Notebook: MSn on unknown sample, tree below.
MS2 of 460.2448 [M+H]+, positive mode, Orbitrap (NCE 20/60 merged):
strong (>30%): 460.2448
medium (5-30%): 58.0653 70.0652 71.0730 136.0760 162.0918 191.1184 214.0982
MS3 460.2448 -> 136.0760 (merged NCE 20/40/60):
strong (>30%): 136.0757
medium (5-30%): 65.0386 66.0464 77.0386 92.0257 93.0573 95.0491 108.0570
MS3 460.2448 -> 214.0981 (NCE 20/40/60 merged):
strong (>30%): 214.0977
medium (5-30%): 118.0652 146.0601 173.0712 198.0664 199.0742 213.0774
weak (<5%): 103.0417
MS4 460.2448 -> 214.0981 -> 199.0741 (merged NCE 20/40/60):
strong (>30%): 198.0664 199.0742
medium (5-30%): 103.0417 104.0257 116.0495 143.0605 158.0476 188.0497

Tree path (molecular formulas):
C25H30N7O2+ -(C17H20N6O)-> C8H10NO+
Formula: C25H29N7O2
Class: Diazinanes / Piperazines
Name: ERK5-IN-1
Smiles: COc1cc(N2CCN(C)CC2)ccc1Nc1ncc2c(n1)N(C)c1ccccc1C(=O)N2C
